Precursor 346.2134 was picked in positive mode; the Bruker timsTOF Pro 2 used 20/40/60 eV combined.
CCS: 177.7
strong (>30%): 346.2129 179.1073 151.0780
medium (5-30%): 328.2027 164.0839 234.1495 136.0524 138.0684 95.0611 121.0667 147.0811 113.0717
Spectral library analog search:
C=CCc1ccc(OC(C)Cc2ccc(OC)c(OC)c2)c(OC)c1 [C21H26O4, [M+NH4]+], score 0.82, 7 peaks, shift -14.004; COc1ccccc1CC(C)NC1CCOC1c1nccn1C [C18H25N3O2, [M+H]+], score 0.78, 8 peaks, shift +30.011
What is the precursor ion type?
[M+H]+
Formula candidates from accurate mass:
C19H27N3O3 (+2.6 ppm), C13H28N7O2P (+5.5 ppm), C16H31N3O3S (-7.2 ppm); 27 CHNOPSFCl formulas within 10 ppm
What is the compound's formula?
C19H27N3O3
Determine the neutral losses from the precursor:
H2O (water) to 328.2027
Marker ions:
121.0667 = methoxybenzyl
Connectivity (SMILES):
COc1ccc(CC(C)NC2CCOC2c2nccn2C)cc1OC
